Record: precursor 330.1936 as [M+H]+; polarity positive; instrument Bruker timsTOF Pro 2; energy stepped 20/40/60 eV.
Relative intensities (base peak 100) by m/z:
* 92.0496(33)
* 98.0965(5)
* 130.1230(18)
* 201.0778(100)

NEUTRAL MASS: 329.1852
FRAGMENTS: 201.0778 C10H9N4O+, 130.1230 C7H16NO+, 92.0496 C6H6N+
FORMULA: C17H23N5O2
GROUPS: methoxy; urea; pyridine; piperidine; pyrazole
SMILES: COCC1CCN(C(=O)Nc2ccnn2Cc2ccccn2)CC1
